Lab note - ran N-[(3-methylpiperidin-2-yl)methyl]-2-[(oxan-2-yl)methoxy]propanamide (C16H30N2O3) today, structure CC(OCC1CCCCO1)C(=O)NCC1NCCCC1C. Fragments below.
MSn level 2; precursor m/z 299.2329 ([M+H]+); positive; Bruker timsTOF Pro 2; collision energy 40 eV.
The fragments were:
>30%: 81.0702 [C6H9+], 95.0863 [C7H11+], 98.0971 [C6H12N+], 99.0812 [C6H11O+], 112.1129 [C7H14N+], 140.1080 [C8H14NO+], 282.2068 [C16H28NO3+]. 5-30%: 155.1550 [C9H19N2+].
CCS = 175.9
